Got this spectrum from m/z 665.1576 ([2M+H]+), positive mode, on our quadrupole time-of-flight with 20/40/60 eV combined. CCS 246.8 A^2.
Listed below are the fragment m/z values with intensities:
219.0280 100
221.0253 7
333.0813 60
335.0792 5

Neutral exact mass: 332.0743. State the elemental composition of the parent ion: C30H27F2N8O4S2+. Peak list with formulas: 333.0813 C15H14FN4O2S+; 219.0280 C12H8FOS+. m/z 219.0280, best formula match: C12H8FOS+. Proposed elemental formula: C15H13FN4O2S. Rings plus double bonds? 11. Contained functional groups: amide, benzene ring, thiophene, aryl fluoride. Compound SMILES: Cc1sc(C(=O)NCc2n[nH]c(=O)[nH]2)cc1-c1ccc(F)cc1.
